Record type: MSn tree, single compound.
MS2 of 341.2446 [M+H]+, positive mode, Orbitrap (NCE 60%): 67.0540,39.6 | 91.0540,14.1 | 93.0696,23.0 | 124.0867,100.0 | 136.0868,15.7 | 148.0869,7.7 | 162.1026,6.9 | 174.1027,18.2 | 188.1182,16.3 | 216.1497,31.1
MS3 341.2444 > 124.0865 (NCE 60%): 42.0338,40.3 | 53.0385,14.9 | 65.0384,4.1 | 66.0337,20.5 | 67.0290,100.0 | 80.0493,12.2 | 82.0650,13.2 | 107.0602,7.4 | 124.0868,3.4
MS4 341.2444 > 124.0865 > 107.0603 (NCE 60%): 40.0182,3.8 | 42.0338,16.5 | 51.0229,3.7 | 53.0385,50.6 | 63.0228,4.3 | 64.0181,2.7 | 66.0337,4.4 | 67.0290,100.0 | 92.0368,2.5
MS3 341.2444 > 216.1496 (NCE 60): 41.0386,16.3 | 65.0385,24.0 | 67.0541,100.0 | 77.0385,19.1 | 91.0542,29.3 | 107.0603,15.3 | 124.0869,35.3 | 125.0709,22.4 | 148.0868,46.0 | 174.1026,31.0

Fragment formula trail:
C19H29N6+ -(C13H19N3)-> C6H10N3+ -(H3N)-> C6H7N2+
C19H29N6+ -(C6H11N3)-> C13H18N3+
{"formula": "C19H28N6", "smiles": "Cc1cc(C)nc(N2C3CCC2CC(n2cc(C(C)(C)C)nn2)C3)n1"}
